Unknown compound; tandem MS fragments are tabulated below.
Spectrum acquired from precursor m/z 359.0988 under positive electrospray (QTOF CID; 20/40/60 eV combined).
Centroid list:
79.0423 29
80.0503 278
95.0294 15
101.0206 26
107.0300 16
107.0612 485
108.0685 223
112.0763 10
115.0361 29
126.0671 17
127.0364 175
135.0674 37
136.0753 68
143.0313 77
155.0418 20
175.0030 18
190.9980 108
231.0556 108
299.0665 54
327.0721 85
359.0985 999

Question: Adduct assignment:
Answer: [M+H]+
Question: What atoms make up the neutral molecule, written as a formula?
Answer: C14H16F2N4O3S
Question: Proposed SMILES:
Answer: COC1CN(S(=O)(=O)c2cc(C)c(F)cc2F)CC1c1c[nH]nn1
Question: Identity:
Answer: 4-[(3S,4S)-1-(2,4-difluoro-5-methylbenzenesulfonyl)-4-methoxypyrrolidin-3-yl]-1H-1,2,3-triazole
